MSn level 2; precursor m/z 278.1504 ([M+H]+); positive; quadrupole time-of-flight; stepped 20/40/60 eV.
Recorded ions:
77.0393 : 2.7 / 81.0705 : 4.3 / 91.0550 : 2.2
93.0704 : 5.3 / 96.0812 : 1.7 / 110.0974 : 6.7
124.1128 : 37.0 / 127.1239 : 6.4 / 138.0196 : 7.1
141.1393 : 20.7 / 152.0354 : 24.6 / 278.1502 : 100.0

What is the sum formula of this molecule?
C14H19N3O3
In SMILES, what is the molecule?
COc1cc(=O)[nH]cc1C(=O)NC12CCCC1CNC2
